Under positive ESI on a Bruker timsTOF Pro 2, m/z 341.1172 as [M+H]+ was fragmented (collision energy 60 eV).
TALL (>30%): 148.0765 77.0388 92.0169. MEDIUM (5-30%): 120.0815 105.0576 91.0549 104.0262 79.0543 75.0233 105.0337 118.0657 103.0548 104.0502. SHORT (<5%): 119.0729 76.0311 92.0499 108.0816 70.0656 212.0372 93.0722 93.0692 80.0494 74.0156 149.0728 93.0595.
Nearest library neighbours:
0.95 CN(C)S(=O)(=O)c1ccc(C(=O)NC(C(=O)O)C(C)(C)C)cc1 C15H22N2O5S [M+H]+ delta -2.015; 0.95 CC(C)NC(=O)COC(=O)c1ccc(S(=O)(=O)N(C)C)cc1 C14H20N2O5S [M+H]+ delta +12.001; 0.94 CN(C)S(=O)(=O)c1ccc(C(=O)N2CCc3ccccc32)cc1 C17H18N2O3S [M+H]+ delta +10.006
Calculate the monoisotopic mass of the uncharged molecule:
340.1093
Formula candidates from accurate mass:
C7H20Cl2F2N8O (-1.8 ppm), C15H20N2O5S (+1.9 ppm), C13H22F2N2O2S2 (+2.5 ppm); 83 CHNOPSFCl formulas within 10 ppm
Candidate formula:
C15H20N2O5S
Precursor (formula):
C15H21N2O5S+
Product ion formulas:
148.0765 C9H10NO+; 104.0262 C7H4O+; 92.0169 C2H6NOS+; 79.0543 C6H7+; 77.0388 C6H5+
SMILES:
CN(C)S(=O)(=O)c1ccc(C(=O)N(CCC(=O)O)C2CC2)cc1
